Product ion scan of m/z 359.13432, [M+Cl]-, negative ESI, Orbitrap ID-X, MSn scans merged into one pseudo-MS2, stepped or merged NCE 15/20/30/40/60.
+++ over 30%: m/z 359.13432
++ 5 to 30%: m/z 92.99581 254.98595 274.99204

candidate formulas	C17H22F2N2O2 (0.0 ppm), C12H28N4O2S2 (-1.4 ppm), C14H29ClN2O2S (+3.4 ppm), C13H29N2O3PS (+3.9 ppm); 17 CHNOPSFCl formulas within 5 ppm
formula	C17H22F2N2O2
smiles	O=C(NCC1CCOc2ccccc21)NC1CCC(F)(F)CC1
